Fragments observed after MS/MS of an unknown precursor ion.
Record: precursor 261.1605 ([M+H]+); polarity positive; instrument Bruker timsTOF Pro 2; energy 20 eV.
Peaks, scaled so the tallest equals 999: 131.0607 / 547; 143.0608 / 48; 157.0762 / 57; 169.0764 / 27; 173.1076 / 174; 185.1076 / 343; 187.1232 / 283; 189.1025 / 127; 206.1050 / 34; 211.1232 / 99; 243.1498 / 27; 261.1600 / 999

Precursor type [M+H]+; M(neutral) = 261.1605 - 1.0073 = 260.1532 Da.
Accurate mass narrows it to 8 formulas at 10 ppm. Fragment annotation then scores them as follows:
C8H20N8S +0.2 ppm, 0%
C15H20N2O2 +2.9 ppm, 93%
C10H21ClN6 +6.2 ppm, 7%
C8H17FN8O +8.8 ppm, 57%
Scoring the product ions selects C15H20N2O2 (mass error +2.9 ppm, RDBE 7).
Breaking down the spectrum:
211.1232 C14H15N2+, loss of CH6O2
206.1050 C11H14N2O2+, loss of C4H7
189.1025 C11H13N2O+, loss of C4H8O
187.1232 C12H15N2+, loss of C3H6O2
185.1076 C12H13N2+, loss of C3H8O2
173.1076 C11H13N2+, loss of C4H8O2
157.0762 C10H9N2+, loss of C5H12O2
143.0608 C9H7N2+, loss of C6H14O2
131.0607 C8H7N2+, loss of C7H14O2
Q: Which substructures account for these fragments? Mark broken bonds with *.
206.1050 *OC(COC)CN(*)c1ccc(C#N)cc1
187.1232 *CN(CC(*)(C)C)c1ccc(C#N)cc1
185.1076 *CN(CC(*)(C)C)c1ccc(C#N)cc1
173.1076 *N(CC(*)(C)C)c1ccc(C#N)cc1
Answer: 4-[6-(methoxymethyl)-2,2-dimethylmorpholin-4-yl]benzonitrile; C15H20N2O2; COCC1CN(c2ccc(C#N)cc2)CC(C)(C)O1
